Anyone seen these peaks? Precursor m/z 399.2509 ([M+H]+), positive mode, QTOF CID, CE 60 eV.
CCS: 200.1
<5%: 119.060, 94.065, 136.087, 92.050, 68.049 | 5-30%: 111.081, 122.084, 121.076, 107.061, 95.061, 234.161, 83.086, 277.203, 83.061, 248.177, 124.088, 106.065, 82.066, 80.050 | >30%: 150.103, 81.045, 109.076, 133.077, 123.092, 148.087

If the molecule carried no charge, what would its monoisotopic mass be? 398.2430
Which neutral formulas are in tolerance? C13H32ClFN10O (+0.8 ppm), C21H30N6O2 (+1.5 ppm), C16H36FN4O4P (-5.5 ppm), C26H30N4 (-8.6 ppm), C13H31FN8O5 (+8.7 ppm); 53 CHNOPSFCl formulas within 10 ppm
Formula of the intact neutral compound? C21H30N6O2
Structure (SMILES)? CCCC1(C(=O)NC2CN(C(=O)CCc3cn[nH]c3)CC2c2cncn2C)CC1
